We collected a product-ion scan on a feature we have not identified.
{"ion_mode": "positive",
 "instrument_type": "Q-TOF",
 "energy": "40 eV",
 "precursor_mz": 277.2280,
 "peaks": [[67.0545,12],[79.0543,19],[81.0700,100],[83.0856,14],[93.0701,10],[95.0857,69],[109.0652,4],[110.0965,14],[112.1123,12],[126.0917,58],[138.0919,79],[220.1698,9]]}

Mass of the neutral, [M+H]+ basis: 277.2280 - 1.0073 = 276.2207 Da
5 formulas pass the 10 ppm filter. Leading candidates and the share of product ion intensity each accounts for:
C17H28N2O +2.0 ppm, 100%
C14H29FN2O2 -2.1 ppm, 6%
C10H25FN8 +7.6 ppm, 57%
Fragments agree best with C17H28N2O, which has 5 rings plus double bonds and a +2.0 ppm error.
Major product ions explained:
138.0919 C8H12NO+, loss of C9H17N
126.0917 C7H12NO+, loss of C10H17N
110.0965 C7H12N+, loss of C10H17NO
95.0857 C7H11+, loss of C10H18N2O
83.0856 C6H11+, loss of C11H18N2O
81.0700 C6H9+, loss of C11H20N2O
79.0543 C6H7+, loss of C11H22N2O
Assign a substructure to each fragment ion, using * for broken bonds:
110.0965 *NCC1CC=CCC1
95.0857 *CC1CC=CCC1
83.0856 *C1CC=CCC1
81.0700 *C1CC=CCC1
Conclusion: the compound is O=C(NC1CC1)C1CCCC(NCC2CC=CCC2)C1, formula C17H28N2O.
